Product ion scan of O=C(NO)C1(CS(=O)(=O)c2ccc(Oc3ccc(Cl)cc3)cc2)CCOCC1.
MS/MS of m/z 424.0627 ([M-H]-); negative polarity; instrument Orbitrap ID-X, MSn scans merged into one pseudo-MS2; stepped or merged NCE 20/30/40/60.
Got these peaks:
m/z & norm. int. & ion \\
108.022 & 30 &  \\
126.995 & 990 & C6H4ClO- \\
203.026 & 462 & C12H8ClO- \\
219.021 & 29 &  \\
247.016 & 21 &  \\
266.988 & 1000 & C12H8ClO3S- \\
424.061 & 345 & C19H19ClNO6S- \\
